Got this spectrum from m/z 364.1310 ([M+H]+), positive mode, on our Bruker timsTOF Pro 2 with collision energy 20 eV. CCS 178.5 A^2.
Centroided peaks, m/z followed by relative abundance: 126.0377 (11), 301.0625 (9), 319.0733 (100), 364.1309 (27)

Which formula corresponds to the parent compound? C15H20F3N3O2S. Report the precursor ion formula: C15H21F3N3O2S+. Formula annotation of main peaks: 319.0733 C13H14F3N2O2S+, 301.0625 C13H12F3N2OS+, 126.0377 C6H8NS+. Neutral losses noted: C2H7N (dimethylamine or ethylamine) to 319.0733. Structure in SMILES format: C(=O)(NCC(c1ccsc1)N(C)C)C1CCC(C(F)(F)F)NC1=O.
